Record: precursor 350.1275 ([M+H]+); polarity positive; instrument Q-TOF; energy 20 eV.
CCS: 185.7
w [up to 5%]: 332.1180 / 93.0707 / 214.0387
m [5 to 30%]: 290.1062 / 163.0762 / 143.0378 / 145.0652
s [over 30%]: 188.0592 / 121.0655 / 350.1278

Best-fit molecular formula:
C17H20ClN3O3
Structure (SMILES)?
O=C(O)CC(NC(=O)Cn1nc(C)c(Cl)c1C)c1ccccc1C
